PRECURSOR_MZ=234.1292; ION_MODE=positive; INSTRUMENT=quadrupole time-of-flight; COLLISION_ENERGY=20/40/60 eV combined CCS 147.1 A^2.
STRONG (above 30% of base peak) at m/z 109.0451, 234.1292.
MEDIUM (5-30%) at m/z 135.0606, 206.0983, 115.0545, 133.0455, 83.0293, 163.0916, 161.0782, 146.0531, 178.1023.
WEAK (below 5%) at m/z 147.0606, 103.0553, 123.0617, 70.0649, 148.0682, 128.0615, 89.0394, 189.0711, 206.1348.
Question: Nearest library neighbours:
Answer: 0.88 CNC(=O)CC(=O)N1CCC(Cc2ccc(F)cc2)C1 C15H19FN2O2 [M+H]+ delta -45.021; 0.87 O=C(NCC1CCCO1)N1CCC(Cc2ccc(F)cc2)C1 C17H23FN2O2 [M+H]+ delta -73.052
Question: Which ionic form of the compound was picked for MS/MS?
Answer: [M+H-NH3]+
Question: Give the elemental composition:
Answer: C14H19FN2O
Question: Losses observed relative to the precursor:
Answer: C2H4 (ethylene) to 206.0983
Question: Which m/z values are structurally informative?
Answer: 109.0451 = fluorobenzyl, 70.0649 = pyrrolinium (proline/pyrrolidine immonium)
Question: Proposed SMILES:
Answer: NCCC(=O)N1CCCC1Cc1cccc(F)c1
